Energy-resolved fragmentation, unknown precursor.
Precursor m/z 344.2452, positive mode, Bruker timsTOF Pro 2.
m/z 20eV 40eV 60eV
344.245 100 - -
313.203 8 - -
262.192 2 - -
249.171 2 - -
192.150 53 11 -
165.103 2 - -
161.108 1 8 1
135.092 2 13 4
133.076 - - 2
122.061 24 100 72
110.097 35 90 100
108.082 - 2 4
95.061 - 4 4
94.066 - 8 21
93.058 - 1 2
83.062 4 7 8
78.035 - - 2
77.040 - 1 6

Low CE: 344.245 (C19H30N5O+) most intense. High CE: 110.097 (C7H12N+) most intense.
Ion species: [M+H]+
Which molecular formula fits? C19H29N5O
Give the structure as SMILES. Cc1ccn(C)c1C(=O)N(C)CC1CCCN(C)C1c1cncn1C
